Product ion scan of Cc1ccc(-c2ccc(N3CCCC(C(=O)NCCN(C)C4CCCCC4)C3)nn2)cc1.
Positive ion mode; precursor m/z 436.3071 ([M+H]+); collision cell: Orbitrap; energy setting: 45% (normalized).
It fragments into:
138.091 = 12 C8H12NO+,
140.143 = 3 C9H18N+,
252.150 = 4 C16H18N3+,
280.145 = 100 C17H18N3O+,
323.187 = 40 C19H23N4O+,
336.218 = 7 C20H26N5+,
436.307 = 3 C26H38N5O+
